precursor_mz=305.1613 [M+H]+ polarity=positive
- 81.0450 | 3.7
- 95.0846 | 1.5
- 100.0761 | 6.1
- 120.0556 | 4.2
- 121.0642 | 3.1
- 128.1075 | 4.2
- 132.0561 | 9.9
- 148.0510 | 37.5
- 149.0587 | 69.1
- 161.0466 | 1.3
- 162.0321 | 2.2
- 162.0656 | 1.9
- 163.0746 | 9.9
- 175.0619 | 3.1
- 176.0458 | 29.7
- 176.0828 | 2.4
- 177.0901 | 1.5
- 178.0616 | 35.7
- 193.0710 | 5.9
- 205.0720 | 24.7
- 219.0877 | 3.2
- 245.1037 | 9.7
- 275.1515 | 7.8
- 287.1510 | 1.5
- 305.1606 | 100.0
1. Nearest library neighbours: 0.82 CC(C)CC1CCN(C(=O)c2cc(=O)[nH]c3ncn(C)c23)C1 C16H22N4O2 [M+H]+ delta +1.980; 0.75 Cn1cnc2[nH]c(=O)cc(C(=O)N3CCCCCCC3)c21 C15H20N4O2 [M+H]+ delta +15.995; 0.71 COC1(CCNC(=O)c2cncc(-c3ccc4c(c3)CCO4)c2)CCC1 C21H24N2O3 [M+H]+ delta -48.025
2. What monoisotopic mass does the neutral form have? 304.1535
3. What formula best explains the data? C15H20N4O3
4. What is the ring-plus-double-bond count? 8
5. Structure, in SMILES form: CCC1C(CO)CCN1C(=O)c1cc(=O)[nH]c2ncn(C)c12
6. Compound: 7-[2-ethyl-3-(hydroxymethyl)pyrrolidine-1-carbonyl]-1-methyl-1H,4H,5H-imidazo[4,5-b]pyridin-5-one
7. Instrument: Bruker timsTOF Pro 2
8. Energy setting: 40 eV
9. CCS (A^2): 173.4
